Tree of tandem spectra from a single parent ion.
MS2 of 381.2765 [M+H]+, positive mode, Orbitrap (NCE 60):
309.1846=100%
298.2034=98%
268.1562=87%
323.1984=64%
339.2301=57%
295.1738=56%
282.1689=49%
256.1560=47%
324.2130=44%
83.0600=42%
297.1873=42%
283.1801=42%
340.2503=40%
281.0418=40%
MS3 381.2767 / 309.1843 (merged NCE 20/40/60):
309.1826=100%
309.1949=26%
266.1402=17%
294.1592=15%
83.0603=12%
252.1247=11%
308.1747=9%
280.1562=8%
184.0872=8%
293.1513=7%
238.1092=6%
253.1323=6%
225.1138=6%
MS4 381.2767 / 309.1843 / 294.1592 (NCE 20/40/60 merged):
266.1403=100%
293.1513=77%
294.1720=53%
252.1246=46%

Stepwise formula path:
C22H33N6+, minus C5H12 gives C17H21N6+, minus CH3 gives C16H18N6+
formula	C22H32N6
class	Organoheterocyclic compounds > Pyridines and derivatives > Pyrazolylpyridines
smiles	CCCN(CCC)c1cc(C)nc2c(-c3cnc(N(C)C)cc3C)c(C)nn12
